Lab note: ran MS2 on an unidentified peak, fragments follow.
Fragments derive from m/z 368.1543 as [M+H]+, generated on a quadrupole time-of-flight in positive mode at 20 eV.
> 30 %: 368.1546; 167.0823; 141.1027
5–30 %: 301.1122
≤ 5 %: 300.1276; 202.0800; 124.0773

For [M+H]+ the neutral molecule weighs 368.1543 - 1.0073 = 367.1470.
Accurate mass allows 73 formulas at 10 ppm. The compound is C18H23ClFN3O2 (+2.0 ppm, 8 rings plus double bonds).
Fragment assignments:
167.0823 C8H11N2O2+, loss of C10H13ClFN
141.1027 C7H13N2O+, loss of C11H11ClFNO
Annotated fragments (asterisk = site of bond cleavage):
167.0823 *C(=O)N1CC(NC(=O)C2CC2)C1
141.1027 *N1CC(NC(=O)C2CC2)C1
The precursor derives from N-[2-(3-chloro-2-fluorophenyl)-2-methylpropyl]-3-cyclopropaneamidoazetidine-1-carboxamide (C18H23ClFN3O2), SMILES O=C(NC1CN(C(=O)NCC(C)(C)c2cccc(Cl)c2F)C1)C1CC1.
